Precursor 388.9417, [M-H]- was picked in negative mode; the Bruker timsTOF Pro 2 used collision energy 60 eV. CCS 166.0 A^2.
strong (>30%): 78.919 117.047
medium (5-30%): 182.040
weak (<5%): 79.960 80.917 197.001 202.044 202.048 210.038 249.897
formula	C13H9BrF2N2O3S
fragments	78.919 Br-
groups	amide, aniline nitrogen, sulfonamide, benzene ring, aryl fluoride, aryl bromide
name	2-(2-bromo-4,6-difluorobenzenesulfonamido)benzamide
smiles	NC(=O)c1ccccc1NS(=O)(=O)c1c(F)cc(F)cc1Br
